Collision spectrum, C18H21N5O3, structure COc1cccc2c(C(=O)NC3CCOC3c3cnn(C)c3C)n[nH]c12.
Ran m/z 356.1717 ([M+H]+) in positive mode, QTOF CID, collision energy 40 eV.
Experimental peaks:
Major, 30-100%: 175.051 [C9H7N2O2+] | Moderate, 5-30%: 164.119 [C9H14N3+] / 182.129 [C9H16N3O+] / 160.027 | Minor, 0-5%: 109.077 [C6H9N2+] / 242.094 [C13H12N3O2+] / 152.119 [C8H14N3+] / 137.071 [C7H9N2O+] / 165.103 [C9H13N2O+] / 147.092 [C9H11N2+] / 135.092 [C8H11N2+] / 120.045 [C7H6NO+] / 137.108 [C8H13N2+]
